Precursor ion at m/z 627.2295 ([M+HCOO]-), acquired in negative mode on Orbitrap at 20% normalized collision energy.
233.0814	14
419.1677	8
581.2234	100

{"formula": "C28H38O13", "precursor_ion": "C29H39O15-", "fragments": "581.2234 C28H37O13-; 233.0814 C13H13O4-", "groups": "phenol, alcohol, methoxy, glycoside, benzene ring", "smiles": "COc1cc(C2c3c(cc(OC)c(O)c3OC)CC(COC3OC(CO)C(O)C(O)C3O)C2CO)cc(OC)c1O"}
